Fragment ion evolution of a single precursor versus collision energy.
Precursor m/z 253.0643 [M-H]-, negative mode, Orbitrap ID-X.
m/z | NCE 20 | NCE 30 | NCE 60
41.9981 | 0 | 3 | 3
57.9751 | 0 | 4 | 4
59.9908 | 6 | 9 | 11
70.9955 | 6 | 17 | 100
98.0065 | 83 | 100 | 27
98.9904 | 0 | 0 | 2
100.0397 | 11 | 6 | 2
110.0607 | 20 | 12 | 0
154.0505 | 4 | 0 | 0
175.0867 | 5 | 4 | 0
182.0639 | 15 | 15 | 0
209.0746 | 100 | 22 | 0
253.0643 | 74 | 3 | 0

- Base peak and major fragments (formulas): 209.0746 C10H13N2OS-, 182.0639 C9H12NOS-, 110.0607 C6H8NO-, 100.0397 C4H6NO2-, 98.0065 C4H4NS-
- Formula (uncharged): C11H14N2O3S
- Resolved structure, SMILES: Cc1ncsc1C(=O)N1CCCCC1C(=O)O
